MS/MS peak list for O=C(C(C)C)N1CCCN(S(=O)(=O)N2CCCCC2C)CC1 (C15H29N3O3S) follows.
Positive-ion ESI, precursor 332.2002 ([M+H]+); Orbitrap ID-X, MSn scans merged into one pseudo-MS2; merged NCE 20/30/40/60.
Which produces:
43.0542 <7> <C3H7+>
55.0542 <12> <C4H7+>
98.0837 <7> <C5H10N2+>
99.0916 <9> <C5H11N2+>
100.1120 <100> <C6H14N+>
163.0535 <69> <C5H11N2O2S+>
262.1585 <24> <C11H24N3O2S+>
332.2001 <48> <C15H30N3O3S+>
